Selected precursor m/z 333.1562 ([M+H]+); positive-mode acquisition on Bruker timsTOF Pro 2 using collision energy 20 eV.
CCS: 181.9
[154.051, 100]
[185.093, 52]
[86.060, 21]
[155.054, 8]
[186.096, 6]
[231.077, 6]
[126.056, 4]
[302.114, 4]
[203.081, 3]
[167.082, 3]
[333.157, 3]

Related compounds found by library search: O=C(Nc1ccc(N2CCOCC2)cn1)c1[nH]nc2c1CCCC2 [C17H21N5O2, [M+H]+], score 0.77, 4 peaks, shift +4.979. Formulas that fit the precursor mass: C16H20N4O4 (+1.4 ppm), C12H27F2N2O2PS (-2.9 ppm), C15H23F2N2O2P (+7.2 ppm); 48 CHNOPSFCl formulas within 10 ppm. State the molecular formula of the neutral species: C16H20N4O4. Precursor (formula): C16H21N4O4+. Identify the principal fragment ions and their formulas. 302.114 C15H16N3O4+, 231.077 C12H11N2O3+, 203.081 C11H11N2O2+, 126.056 C6H8NO2+, 86.060 C4H8NO+. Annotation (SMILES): CNC(=O)CCNC(=O)CCc1nc(-c2ccc(OC)cc2)no1.
